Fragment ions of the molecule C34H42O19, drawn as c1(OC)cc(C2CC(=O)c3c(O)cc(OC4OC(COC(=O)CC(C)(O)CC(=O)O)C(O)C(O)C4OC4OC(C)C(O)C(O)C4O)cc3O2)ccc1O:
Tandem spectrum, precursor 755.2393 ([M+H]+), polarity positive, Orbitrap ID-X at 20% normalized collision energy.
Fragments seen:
# dominant (over 30%)
303.0867 [C16H15O6+]
# intermediate (5 to 30%)
127.0385 [C6H7O3+] / 145.0492 [C6H9O4+] / 345.0972 [C18H17O7+] / 85.0280 [C4H5O2+] / 129.0542 [C6H9O3+] / 163.0599 [C6H11O5+] / 111.0436 [C6H7O2+] / 237.0758 / 271.0815 [C12H15O7+] / 369.0972 [C20H17O7+] / 255.0865 [C12H15O6+] / 147.0648 [C6H11O4+] / 103.0386 [C4H7O3+] / 289.0923 [C12H17O8+] / 327.0873 [C18H15O6+]
# minor (up to 5%)
411.1083 [C22H19O8+] / 253.0708 [C12H13O6+] / 307.1024 [C12H19O9+] / 399.1293 [C18H23O10+]
